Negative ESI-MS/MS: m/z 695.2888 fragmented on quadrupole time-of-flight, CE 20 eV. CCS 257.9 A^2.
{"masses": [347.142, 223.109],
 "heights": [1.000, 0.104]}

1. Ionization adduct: [2M-H]-
2. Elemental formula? C18H21FN2O4
3. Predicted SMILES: O=C(O)C1CCC(C(=O)N2CCOc3ccc(F)cc3C2)N1C1CC1
